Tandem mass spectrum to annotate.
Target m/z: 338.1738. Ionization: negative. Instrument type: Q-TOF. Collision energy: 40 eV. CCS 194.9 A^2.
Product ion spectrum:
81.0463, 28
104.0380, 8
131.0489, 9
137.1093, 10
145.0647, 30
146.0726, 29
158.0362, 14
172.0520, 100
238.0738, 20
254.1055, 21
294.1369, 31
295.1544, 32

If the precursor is [M-H]-, then M = 338.1738 + 1.0073 = 339.1811 Da.
Within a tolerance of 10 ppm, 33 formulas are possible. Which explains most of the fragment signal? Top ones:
C17H21N7O +0.9 ppm, 100%
C14H22FN7O2 -2.4 ppm, 78%
C15H26N5O2P -3.9 ppm, 78%
Assigned: C17H21N7O; ppm error +0.9; rings + double bonds 11.
Fragment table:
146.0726 C8H8N3-, loss of C9H12N4O
137.1093 C8H13N2-, loss of C9H7N5O
81.0463 C4H5N2-, loss of C13H15N5O
Portions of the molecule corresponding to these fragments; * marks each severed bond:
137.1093 *c1cn(C(C)(C)C)nc1C
81.0463 *c1cn(*)nc1C
Annotated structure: 1-tert-butyl-3-methyl-N-[3-(5-methyl-1H-1,2,3,4-tetrazol-1-yl)phenyl]-1H-pyrazole-4-carboxamide (C17H21N7O), Cc1nn(C(C)(C)C)cc1C(=O)Nc1cccc(-n2nnnc2C)c1
